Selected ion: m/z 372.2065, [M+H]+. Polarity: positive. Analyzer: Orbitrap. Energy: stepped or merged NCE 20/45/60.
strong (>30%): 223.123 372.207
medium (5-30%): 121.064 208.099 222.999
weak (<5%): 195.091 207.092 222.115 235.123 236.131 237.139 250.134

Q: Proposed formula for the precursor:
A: C24H26N3O+
Q: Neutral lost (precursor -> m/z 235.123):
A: C8H11NO
Q: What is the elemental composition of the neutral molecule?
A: C24H25N3O
Q: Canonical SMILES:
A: CCc1ccc(-c2nc3ccccn3c2CNCc2ccc(OC)cc2)cc1
Q: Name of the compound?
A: {[2-(4-ETHYLPHENYL)IMIDAZO[1,2-A]PYRIDIN-3-YL]METHYL}[(4-METHOXYPHENYL)METHYL]AMINE
